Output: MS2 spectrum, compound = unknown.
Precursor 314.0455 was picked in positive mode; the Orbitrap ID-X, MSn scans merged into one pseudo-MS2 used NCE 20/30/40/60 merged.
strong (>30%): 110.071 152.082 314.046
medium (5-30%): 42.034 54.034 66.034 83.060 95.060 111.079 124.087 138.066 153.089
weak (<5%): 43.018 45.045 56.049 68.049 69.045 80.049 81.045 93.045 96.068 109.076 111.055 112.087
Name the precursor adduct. [M+H]+. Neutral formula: C13H13Cl2N3O2. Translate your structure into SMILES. Cc1cc(NC(=O)COc2ccc(Cl)cc2Cl)n(C)n1.
